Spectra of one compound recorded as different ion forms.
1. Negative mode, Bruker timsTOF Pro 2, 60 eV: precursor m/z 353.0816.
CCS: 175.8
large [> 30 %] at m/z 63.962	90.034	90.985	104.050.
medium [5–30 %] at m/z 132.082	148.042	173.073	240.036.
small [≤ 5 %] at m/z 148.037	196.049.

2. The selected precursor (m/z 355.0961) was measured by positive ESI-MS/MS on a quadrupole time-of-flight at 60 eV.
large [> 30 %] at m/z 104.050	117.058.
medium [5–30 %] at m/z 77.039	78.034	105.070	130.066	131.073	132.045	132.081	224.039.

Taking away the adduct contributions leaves 354.0889 from 353.0816 as [M-H]-, 354.0888 from 355.0961 as [M+H]+.
1. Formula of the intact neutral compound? C15H18N2O6S
2. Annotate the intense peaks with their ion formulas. from the [M+H]+ precursor, 132.081 C9H10N+; 132.045 C8H6NO+; 117.058 C8H7N+; 104.050 C7H6N+; 77.039 C6H5+
3. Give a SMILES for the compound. C(=O)(O)C1COCCN1C(=O)c1cccc(N2CCCS2(=O)=O)c1
